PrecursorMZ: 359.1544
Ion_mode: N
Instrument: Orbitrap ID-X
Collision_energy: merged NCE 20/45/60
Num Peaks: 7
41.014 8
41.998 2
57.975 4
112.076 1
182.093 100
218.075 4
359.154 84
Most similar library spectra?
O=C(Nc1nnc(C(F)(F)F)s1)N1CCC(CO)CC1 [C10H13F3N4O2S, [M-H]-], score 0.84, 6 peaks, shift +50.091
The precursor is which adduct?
[M-H]-
Which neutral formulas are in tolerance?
C18H24N4O2S (-0.9 ppm), C17H28O6S (+2.8 ppm), C14H27ClF2N2O4 (-3.0 ppm); 36 CHNOPSFCl formulas within 5 ppm
Which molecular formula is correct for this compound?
C18H24N4O2S
Give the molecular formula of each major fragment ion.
218.075 C11H12N3S-; 41.014 CHN2-
Which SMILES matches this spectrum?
CC(C)(c1ccccc1)c1nnc(NC(=O)N2CCCC(CO)C2)s1
